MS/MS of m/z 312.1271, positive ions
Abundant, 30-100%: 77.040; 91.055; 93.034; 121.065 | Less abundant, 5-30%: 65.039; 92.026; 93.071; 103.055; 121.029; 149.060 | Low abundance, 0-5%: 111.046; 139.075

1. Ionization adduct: [M+H]+
2. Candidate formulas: C15H21NO4S (+2.2 ppm), C16H14FN5O (+5.1 ppm), C13H24ClFNO2P (-6.1 ppm), C15H22ClN3S (-7.9 ppm), C12H23Cl2N3O2 (+9.9 ppm); 34 CHNOPSFCl formulas within 10 ppm
3. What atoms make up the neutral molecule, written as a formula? C15H21NO4S
4. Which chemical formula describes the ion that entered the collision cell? C15H22NO4S+
5. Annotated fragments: 121.065 C8H9O+; 121.029 C7H5O2+; 93.034 C6H5O+; 91.055 C7H7+; 77.040 C6H5+
6. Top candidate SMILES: CCOc1cccc(C(=O)N2CCCC(S(C)(=O)=O)C2)c1
7. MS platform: Bruker timsTOF Pro 2
8. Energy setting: 60 eV
9. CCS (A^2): 170.8
